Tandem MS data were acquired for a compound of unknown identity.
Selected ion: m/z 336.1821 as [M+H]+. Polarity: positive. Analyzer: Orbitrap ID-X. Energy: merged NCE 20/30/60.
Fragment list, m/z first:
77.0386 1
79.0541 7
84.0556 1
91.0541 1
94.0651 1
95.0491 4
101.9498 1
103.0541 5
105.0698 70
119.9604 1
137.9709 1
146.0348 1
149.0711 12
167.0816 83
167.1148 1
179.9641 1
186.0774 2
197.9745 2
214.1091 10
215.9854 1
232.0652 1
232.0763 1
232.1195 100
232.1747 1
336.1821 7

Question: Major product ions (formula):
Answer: 232.1195 C11H14N5O+; 214.1091 C11H12N5+; 149.0711 C8H9N2O+; 105.0698 C8H9+; 103.0541 C8H7+; 79.0541 C6H7+
Question: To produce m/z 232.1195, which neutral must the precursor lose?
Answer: C8H8
Question: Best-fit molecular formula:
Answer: C19H21N5O
Question: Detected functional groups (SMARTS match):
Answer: amide, benzene ring, pyrazole
Question: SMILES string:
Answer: C1CCc2[nH]nc(C(=O)Nc3ccn(C(C)c4ccccc4)n3)c2C1
